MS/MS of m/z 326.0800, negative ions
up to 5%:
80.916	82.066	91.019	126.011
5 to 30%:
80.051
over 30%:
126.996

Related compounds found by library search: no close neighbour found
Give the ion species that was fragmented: [M-H]-
Molecular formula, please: C15H18ClNO5
Assigned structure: COCC1(C(=O)O)CCCN1C(=O)COc1ccc(Cl)cc1
MS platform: Bruker timsTOF Pro 2
CE: 60 eV
Collision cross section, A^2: 175.5
